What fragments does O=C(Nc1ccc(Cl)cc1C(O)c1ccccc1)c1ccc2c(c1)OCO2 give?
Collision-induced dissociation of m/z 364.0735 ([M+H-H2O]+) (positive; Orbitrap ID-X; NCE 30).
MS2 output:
149.023  43
207.068  7
214.042  2
242.037  100
286.027  4
364.073  19
